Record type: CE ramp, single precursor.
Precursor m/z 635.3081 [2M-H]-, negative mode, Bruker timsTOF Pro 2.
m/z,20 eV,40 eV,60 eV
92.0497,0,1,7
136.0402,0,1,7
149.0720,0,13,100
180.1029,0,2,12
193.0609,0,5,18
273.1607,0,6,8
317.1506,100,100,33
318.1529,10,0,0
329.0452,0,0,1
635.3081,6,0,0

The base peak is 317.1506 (C17H21N2O4-) when the collision energy is low and 149.0720 (C8H9N2O-) when it is high.
Fragments	317.1506 C17H21N2O4-, 193.0609 C9H9N2O3-, 180.1029 C10H14NO2-, 149.0720 C8H9N2O-
Formula	C17H22N2O4
Smiles	O=C(CCC1CCCC1)NCC(=O)Nc1cccc(C(=O)O)c1
